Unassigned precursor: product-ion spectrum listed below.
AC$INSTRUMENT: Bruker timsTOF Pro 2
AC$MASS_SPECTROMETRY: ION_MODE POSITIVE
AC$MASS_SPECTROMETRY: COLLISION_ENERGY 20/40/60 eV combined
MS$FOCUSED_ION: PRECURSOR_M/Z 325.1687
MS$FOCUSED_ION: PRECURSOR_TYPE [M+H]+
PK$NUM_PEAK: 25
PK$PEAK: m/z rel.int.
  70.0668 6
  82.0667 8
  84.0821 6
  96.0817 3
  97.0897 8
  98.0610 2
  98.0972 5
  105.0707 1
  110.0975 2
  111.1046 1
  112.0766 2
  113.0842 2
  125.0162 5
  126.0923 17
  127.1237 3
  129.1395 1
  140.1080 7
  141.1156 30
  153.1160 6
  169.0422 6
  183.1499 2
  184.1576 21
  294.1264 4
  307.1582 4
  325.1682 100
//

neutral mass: 324.1605
precursor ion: C17H26ClN2O2+
formula: C17H25ClN2O2
rdbe: 6
smiles: CNCC1CCCN(C(=O)C(C)Oc2ccc(Cl)cc2C)C1
